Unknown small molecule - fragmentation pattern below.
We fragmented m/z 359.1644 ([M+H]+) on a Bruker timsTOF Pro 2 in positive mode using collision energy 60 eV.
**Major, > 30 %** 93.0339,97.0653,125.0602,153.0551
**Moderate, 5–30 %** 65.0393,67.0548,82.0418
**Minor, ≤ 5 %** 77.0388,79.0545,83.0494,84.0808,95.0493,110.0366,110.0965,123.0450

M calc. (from [M+H]+): 359.1644 - 1.0073 = 358.1571 Da
formula_candidates=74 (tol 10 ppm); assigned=C16H26N2O5S; error=+2.5 ppm; rdbe=5
Assign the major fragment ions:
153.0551 C8H9O3+, loss of C8H18N2O2S
125.0602 C7H9O2+, loss of C9H18N2O3S
97.0653 C6H9O+, loss of C10H18N2O4S
93.0339 C6H5O+, loss of C10H22N2O4S
82.0418 C5H6O+, loss of C11H21N2O4S
Fragment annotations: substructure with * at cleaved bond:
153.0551 *Cc1cc(C)c(C(=O)OC)o1
125.0602 *Cc1cc(C)c(C(*)=O)o1
97.0653 *Cc1cc(C)c(*)o1
93.0339 *Cc1cc(C)c(*)o1
Confirmed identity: methyl 5-{[2-(2-methanesulfonamidoethyl)piperidin-1-yl]methyl}-3-methylfuran-2-carboxylate, C16H26N2O5S, COC(=O)c1oc(CN2CCCCC2CCNS(C)(=O)=O)cc1C
